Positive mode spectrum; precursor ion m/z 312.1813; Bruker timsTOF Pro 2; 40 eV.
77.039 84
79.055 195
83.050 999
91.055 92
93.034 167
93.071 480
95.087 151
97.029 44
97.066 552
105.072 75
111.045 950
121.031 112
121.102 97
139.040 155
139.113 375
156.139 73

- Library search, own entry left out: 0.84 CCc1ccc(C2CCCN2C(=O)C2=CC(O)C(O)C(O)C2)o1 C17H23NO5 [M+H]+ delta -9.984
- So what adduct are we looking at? [M+H]+
- Candidate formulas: C12H21F4N5 (+2.3 ppm), C16H25NO5 (+2.4 ppm), C17H26FNOS (+6.8 ppm), C15H26N3O2P (-7.2 ppm), C13H29NO5S (-8.4 ppm); 18 CHNOPSFCl formulas within 10 ppm
- Molecular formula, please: C16H25NO5
- From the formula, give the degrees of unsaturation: 5
- Groups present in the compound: amide; alcohol
- SMILES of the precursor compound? CC1(C)C(NC(=O)C2=CC(O)C(O)C(O)C2)C2CCCOC21
- Which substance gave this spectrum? (3R,4S,5R)-N-{8,8-dimethyl-2-oxabicyclo[4.2.0]octan-7-yl}-3,4,5-trihydroxycyclohex-1-ene-1-carboxamide
